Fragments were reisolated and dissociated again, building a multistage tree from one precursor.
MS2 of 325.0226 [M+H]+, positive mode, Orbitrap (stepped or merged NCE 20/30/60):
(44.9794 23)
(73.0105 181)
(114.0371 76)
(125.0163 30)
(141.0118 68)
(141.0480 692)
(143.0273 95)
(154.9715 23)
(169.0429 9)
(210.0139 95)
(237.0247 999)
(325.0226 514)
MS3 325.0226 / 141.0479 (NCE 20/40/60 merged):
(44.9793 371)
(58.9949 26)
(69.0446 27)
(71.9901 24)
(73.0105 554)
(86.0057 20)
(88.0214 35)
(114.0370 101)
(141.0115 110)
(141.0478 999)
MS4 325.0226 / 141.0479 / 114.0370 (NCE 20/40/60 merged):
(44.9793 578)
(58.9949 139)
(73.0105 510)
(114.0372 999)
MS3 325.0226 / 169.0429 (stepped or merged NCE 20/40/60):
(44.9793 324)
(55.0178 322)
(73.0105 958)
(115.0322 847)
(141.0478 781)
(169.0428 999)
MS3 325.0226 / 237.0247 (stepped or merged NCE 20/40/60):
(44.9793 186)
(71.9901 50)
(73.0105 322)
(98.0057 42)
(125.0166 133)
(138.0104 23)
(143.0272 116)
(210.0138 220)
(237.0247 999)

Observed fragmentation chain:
C14H14ClN2OS2+, minus C8H5ClOS gives C6H9N2S+, minus CHN gives C5H8NS+
C14H14ClN2OS2+, minus C7H5ClS gives C7H9N2OS+
C14H14ClN2OS2+, minus C3H4OS gives C11H10ClN2S+
Formula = C14H13ClN2OS2
Smiles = Cc1cnc(N2C(=O)C(C)SC2c2ccc(Cl)cc2)s1
